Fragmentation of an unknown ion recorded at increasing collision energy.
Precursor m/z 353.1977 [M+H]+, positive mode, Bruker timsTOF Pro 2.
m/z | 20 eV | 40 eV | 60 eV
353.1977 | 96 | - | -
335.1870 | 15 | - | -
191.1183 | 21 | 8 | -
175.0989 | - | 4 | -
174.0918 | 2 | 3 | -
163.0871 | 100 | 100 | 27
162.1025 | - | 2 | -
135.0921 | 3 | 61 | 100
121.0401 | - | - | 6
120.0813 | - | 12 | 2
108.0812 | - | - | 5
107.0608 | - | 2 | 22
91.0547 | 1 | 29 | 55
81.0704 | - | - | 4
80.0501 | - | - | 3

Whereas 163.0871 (C9H11N2O+) is the most intense fragment under gentle conditions, 135.0921 (C8H11N2+) prevails under harsh ones.
formula: C20H24N4O2
smiles: O=C(Cc1n[nH]c2c1CCCC2)NC1CCN(Cc2ccccc2)C1=O
